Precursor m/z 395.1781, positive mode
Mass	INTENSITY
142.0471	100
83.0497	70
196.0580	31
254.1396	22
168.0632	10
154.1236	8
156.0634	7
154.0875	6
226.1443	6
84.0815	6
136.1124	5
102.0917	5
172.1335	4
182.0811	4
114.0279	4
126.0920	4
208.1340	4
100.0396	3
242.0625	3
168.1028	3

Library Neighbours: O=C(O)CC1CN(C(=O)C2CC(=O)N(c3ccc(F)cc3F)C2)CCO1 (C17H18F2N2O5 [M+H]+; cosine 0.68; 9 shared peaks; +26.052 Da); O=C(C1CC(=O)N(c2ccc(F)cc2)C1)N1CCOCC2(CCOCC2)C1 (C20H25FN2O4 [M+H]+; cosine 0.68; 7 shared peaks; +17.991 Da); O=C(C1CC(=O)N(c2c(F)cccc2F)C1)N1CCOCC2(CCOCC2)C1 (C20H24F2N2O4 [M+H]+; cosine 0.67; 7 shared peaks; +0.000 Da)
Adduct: [M+H]+
Neutral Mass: 394.1704
Formula: C20H24F2N2O4
Precursor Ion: C20H25F2N2O4+
Fragments: 254.1396 C13H20NO4+, 196.0580 C10H8F2NO+, 168.0632 C9H8F2N+, 142.0471 C7H6F2N+, 83.0497 C5H7O+
Smiles: C1(=O)CC(C(=O)N2CC(CC)OC3(CCOC3)C2)CN1c1cc(F)cc(F)c1
Instrument: Bruker timsTOF Pro 2
Collision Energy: 40 eV
Ccs: 197.2
